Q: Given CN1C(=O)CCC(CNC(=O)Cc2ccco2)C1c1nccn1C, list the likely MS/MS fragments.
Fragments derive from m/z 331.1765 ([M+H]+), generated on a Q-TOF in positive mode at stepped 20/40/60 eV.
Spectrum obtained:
> 30 %: m/z 124.076 133.076 331.177
5–30 %: m/z 96.081 163.087 194.129 206.129 300.135
